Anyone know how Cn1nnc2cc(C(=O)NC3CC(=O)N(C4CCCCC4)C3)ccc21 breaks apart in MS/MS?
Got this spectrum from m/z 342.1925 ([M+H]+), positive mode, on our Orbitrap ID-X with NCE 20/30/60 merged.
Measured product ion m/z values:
Abundant [over 30%]: 166.123, 84.044
Less abundant [5 to 30%]: 160.051, 177.077, 55.054, 342.192, 83.085, 132.044
Low abundance [up to 5%]: 260.114, 56.049, 104.049, 106.065
